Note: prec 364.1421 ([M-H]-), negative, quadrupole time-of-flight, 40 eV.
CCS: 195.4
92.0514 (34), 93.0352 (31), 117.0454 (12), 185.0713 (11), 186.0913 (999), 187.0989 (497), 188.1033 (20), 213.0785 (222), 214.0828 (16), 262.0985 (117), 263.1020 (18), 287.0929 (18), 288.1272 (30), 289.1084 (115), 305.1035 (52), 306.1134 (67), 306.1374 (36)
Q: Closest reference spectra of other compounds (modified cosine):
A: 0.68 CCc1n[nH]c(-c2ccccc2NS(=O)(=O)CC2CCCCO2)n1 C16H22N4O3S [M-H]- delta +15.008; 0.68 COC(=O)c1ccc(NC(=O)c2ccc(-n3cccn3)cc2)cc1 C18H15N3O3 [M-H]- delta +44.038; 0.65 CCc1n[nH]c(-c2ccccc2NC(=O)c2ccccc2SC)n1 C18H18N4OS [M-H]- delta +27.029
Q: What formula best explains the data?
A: C19H19N5O3
Q: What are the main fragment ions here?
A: 289.1084 C17H13N4O-, 262.0985 C16H12N3O-, 213.0785 C11H9N4O-, 187.0989 C10H11N4-, 186.0913 C12H12NO-
Q: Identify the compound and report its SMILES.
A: CCc1n[nH]c(-c2ccccc2NC(=O)c2ccc(OCC(N)=O)cc2)n1
